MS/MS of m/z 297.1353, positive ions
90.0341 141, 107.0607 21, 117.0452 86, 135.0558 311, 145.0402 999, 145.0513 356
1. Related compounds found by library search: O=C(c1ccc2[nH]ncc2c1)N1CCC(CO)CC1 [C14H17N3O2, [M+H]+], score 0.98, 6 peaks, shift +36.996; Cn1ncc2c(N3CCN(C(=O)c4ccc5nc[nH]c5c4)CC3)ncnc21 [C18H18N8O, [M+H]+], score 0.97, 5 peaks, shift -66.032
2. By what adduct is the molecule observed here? [M+H]+
3. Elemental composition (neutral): C16H16N4O2
4. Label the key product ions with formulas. 145.0402 C8H5N2O+, 135.0558 C7H7N2O+, 117.0452 C7H5N2+, 90.0341 C6H4N+
5. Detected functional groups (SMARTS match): amide, benzene ring, pyrrolidine, pyrazole
6. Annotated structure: Cc1cc(C2CCCN2C(=O)c2ccc3[nH]ncc3c2)no1
7. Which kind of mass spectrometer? Orbitrap ID-X
8. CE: NCE 60
